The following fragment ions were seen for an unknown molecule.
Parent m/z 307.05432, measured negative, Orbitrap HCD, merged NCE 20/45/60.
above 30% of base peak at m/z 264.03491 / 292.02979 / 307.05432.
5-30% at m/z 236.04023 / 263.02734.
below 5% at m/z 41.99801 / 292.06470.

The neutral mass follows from [M-H]- as 307.05432 + 1.0073 = 308.0616 Da.
Elemental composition C17H12N2O2S (-1.1 ppm, RDBE 13), picked from 36 formulas within 5 ppm.
Identify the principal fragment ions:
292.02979 C16H8N2O2S-, loss of a methyl radical (CH3)
264.03491 C15H8N2OS-, loss of C2H3O
263.02734 C15H7N2OS-, loss of C2H4O
Annotated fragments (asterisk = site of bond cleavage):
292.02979 *Oc1cccc(-c2cc(-c3cccs3)c(C#N)c(=O)[nH]2)c1
Structure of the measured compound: 6-(3-methoxyphenyl)-2-oxo-4-(2-thienyl)-1,2-dihydro-3-pyridinecarbonitrile, C17H12N2O2S, [nH]1c(-c2cccc(OC)c2)cc(-c2cccs2)c(C#N)c1=O.
